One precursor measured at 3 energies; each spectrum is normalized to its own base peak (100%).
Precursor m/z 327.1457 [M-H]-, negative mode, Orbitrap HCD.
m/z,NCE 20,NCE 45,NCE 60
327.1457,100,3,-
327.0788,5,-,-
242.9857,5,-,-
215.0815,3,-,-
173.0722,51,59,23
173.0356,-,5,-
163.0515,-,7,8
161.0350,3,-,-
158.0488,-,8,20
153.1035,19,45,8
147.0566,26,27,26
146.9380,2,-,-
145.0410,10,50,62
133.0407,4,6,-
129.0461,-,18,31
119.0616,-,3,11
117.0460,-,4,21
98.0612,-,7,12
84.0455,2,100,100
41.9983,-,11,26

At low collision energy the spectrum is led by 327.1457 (C17H19N4O3-); at high energy, 84.0455 (C4H6NO-) takes over.
formula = C17H20N4O3
smiles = O=C1CC(C(=O)N2CCN(C(=O)C3CC3)CC2)c2cccnc2N1
